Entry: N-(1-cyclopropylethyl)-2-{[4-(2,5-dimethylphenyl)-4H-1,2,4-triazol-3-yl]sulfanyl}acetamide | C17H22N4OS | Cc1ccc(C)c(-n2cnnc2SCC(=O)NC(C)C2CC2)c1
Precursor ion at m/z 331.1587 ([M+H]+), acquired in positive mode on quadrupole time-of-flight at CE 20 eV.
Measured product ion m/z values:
Strong at m/z 246.0705 [C12H12N3OS+] / 263.0969 [C12H15N4OS+] / 331.1595 [C17H23N4OS+].
Medium at m/z 248.0679.
Weak at m/z 265.0939.
Collision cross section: 184.0
